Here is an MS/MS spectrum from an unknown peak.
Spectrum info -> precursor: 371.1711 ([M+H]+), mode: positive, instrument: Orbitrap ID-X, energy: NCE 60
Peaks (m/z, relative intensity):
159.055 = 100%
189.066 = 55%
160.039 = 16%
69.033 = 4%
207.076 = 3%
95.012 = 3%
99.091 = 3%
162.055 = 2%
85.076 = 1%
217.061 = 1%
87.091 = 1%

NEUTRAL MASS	370.1641
PRECURSOR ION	C19H23N4O4+
FRAGMENTS	189.066 C10H9N2O2+, 160.039 C9H6NO2+, 159.055 C9H7N2O+, 69.033 C4H5O+
FORMULA	C19H22N4O4
SMILES	COc1ccc2c(=O)n(CC(=O)N3CCN(C(=O)C4CC4)CC3)cnc2c1
